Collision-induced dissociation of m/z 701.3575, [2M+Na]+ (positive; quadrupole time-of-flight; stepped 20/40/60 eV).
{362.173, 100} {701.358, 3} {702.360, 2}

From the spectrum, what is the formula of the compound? C21H25NO3. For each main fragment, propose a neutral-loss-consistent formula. 362.173 C21H25NNaO3+.
